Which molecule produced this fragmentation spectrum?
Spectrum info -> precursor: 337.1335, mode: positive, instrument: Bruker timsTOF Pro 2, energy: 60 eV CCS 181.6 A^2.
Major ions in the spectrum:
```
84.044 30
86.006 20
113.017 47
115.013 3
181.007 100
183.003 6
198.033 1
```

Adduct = [M+H]+
Formula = C15H20N4O3S
Groups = amide, lactam, thioether, pyrimidine
Smiles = CC(C)(C)N1CC(NC(=O)c2cnc3n(c2=O)CCS3)CC1=O
